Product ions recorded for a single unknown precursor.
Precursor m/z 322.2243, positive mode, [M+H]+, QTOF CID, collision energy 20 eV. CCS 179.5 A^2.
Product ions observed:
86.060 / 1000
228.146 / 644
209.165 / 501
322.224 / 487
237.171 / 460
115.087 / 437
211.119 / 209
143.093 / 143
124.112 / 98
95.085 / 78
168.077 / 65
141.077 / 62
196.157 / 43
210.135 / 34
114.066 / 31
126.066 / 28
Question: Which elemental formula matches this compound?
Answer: C16H27N5O2
Question: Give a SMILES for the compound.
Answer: CC(=O)N1CCN(Cc2nc(N(C)C)no2)CC12CCCCC2
